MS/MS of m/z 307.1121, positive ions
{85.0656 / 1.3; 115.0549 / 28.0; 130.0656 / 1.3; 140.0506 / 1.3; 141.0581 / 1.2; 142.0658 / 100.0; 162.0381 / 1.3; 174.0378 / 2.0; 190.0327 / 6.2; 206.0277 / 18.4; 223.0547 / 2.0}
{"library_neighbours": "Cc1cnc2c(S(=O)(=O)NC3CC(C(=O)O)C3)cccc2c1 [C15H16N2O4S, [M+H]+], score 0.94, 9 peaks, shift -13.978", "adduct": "[M+H]+", "formula": "C15H18N2O3S", "precursor_ion": "C15H19N2O3S+", "fragments": "206.0277 C10H8NO2S+; 190.0327 C10H8NOS+; 142.0658 C10H8N+", "groups": "sulfonamide, benzene ring, pyridine", "smiles": "O=S(=O)(NCC1CCCO1)c1cccc2cc(C)cnc12", "name": "3-methyl-N-[(oxolan-2-yl)methyl]quinoline-8-sulfonamide", "instrument": "Bruker timsTOF Pro 2", "collision_energy": "40 eV", "ccs": "165.0"}
